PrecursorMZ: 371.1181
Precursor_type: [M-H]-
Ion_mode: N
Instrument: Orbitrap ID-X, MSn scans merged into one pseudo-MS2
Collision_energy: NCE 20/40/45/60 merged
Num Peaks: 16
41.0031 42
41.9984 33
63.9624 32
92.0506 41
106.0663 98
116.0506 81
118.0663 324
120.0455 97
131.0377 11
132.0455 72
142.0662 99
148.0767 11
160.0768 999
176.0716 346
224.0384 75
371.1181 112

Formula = C18H20N4O3S
Smiles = Cc1ncc(NS(=O)(=O)c2ccc3c(c2)CCCC(=O)N3)c(C2CC2)n1
